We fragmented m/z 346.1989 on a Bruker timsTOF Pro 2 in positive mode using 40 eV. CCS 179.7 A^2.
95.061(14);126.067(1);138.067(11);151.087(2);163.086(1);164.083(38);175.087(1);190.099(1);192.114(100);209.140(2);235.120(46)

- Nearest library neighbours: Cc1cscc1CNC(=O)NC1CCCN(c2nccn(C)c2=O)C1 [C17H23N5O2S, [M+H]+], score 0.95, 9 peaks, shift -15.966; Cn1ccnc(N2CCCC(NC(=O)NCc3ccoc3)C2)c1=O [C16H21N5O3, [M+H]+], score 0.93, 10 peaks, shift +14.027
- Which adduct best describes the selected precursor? [M+H]+
- Provide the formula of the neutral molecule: C16H23N7O2
- Top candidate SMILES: O=c1c(N2CCCC(NC(=O)NCc3c[nH]nc3C)C2)nccn1C
